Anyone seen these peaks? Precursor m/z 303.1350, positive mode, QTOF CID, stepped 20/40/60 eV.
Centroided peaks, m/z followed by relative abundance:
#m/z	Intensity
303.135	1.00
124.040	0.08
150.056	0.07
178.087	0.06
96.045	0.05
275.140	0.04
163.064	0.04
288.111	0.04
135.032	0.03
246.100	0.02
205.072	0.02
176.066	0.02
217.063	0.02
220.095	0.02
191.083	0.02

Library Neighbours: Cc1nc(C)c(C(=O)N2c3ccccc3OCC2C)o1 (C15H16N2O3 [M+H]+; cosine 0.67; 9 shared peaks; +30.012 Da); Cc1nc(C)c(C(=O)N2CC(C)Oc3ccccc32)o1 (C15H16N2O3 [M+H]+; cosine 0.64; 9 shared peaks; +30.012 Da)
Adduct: [M+H]+
Candidate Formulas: C16H18N2O4 (+3.5 ppm), C11H19ClN6O2 (+6.4 ppm), C9H15FN8O3 (+8.6 ppm); 40 CHNOPSFCl formulas within 10 ppm
Formula: C16H18N2O4
Groups: amide; methoxy; benzene ring
Smiles: COc1ccc2c(c1)N(C(=O)c1oc(C)nc1C)CC(C)O2
